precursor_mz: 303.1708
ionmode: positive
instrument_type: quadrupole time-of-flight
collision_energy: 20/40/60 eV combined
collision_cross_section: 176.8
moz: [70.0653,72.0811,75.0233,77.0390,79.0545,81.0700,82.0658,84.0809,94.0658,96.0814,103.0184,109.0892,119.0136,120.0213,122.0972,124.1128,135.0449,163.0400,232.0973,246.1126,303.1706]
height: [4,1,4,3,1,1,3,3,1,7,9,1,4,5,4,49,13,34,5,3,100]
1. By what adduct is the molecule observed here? [M+H]+
2. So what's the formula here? C17H22N2O3
3. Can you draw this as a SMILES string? COC(=O)c1ccc(C(=O)NC2CCN(C3CC3)CC2)cc1
